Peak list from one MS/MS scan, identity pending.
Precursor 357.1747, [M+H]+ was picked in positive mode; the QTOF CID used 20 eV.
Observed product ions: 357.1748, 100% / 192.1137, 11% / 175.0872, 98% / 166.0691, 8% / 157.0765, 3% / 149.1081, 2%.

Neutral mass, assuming [M+H]+: 357.1747 - 1.0073 = 356.1674 Da.
60 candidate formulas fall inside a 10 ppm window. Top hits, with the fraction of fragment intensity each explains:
C19H30ClO2P +0.6 ppm, 100%
C19H24N4OS +1.0 ppm, 100%
C11H20N10O4 +1.5 ppm, 100%
C14H19F3N8 -3.0 ppm, 100%
C16H22F2N4O3 +4.0 ppm, 100%
Candidates C19H24N4OS and C11H20N10O4 explain the spectrum equally; C19H24N4OS is correct (+1.0 ppm, RDBE 10).
Fragment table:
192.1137 C10H14N3O+, loss of C9H11NS
175.0872 C10H11N2O+, loss of C9H14N2S
166.0691 C9H12NS+, loss of C10H13N3O
157.0765 C10H9N2+, loss of C9H16N2OS
Rough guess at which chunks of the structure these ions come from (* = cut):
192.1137 *NC(=O)c1cccnc1N1CCCC1
175.0872 *C(=O)c1cccnc1N1CCCC1
166.0691 *CCc1nc2c(s1)CCCC2
Identified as O=C(NCCc1nc2c(s1)CCCC2)c1cccnc1N1CCCC1 (molecular formula C19H24N4OS).
